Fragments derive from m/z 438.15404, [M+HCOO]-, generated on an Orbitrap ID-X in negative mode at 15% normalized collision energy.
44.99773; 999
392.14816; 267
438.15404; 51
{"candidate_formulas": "C21H22F3NO3 (+1.7 ppm), C15H27N3O7S (-2.9 ppm), C21H25F2NO2S (-4.0 ppm); 59 CHNOPSFCl formulas within 5 ppm", "formula": "C21H22F3NO3", "fragments": "392.14816 C21H21F3NO3-", "smiles": "C1CC(NC(=O)Cc2ccc(OC(F)(F)F)cc2)CCC1(O)c1ccccc1"}
